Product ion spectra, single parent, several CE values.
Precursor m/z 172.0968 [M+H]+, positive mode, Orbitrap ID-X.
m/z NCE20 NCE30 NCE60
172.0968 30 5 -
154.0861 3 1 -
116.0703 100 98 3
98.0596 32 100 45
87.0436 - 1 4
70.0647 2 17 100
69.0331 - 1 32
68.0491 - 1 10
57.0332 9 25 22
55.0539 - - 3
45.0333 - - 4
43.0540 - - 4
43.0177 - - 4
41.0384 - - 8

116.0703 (C5H10NO2+) dominates at low energy and 70.0647 (C4H8N+) at high energy.
1. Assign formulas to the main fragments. 116.0703 C5H10NO2+; 98.0596 C5H8NO+; 70.0647 C4H8N+; 69.0331 C4H5O+; 68.0491 C4H6N+; 57.0332 C3H5O+
2. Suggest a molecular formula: C8H13NO3
3. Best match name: 1-propanoylpyrrolidine-3-carboxylic acid
4. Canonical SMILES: C(C)C(=O)N1CCC(C(=O)O)C1
